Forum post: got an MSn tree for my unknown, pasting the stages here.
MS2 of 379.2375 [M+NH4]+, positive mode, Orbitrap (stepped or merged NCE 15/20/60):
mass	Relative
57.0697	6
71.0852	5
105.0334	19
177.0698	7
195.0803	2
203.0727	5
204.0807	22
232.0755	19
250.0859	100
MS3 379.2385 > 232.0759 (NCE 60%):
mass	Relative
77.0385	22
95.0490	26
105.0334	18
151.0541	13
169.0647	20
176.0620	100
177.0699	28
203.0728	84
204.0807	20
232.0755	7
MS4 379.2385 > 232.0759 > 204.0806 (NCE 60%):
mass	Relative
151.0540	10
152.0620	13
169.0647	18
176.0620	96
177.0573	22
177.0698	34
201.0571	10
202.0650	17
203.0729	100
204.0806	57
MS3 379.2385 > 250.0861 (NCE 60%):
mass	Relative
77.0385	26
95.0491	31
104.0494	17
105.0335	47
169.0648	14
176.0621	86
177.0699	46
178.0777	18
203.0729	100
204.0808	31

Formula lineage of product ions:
C24H31N2O2+ -(C8H21NO)-> C16H10NO+ -(CO)-> C15H10N+
C24H31N2O2+ -(C8H19N)-> C16H12NO2+
{"formula": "C24H27NO2", "name": "Octocrylene", "smiles": "CCCCC(CC)COC(=O)C(C#N)=C(c1ccccc1)c1ccccc1"}
